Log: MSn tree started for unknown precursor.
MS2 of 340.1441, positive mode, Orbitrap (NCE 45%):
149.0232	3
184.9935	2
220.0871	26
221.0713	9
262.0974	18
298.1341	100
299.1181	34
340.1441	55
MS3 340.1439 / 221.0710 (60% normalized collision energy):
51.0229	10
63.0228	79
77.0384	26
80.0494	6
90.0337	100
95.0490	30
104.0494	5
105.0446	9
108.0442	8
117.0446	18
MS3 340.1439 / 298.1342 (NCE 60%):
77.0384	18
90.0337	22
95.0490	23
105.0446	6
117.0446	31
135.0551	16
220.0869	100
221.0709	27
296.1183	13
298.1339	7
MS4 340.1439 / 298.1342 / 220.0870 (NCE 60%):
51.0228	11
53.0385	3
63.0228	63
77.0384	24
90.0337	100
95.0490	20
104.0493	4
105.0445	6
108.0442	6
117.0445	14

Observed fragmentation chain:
C22H18N3O+, minus C2H2O gives C20H16N3+, minus C6H6 gives C14H10N3+
Q: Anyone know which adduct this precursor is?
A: [M+H]+
Q: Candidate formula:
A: C22H17N3O
Q: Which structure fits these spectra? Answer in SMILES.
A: c1cccc(-c2nc3cc(NC(C)=O)ccc3nc2-c2ccccc2)c1
